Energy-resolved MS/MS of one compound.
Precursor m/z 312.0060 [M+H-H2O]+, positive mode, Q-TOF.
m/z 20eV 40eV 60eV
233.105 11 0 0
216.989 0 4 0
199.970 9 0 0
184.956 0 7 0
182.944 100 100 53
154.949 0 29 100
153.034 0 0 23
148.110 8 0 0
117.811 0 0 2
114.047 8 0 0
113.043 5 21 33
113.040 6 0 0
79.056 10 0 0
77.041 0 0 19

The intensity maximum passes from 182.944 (C7H4BrO+) at low energy to 154.949 (C6H4Br+) at high energy.
Q: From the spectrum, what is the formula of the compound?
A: C13H16BrNO2S
Q: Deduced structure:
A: C(=O)(NCC1(O)CCSCC1)c1ccccc1Br
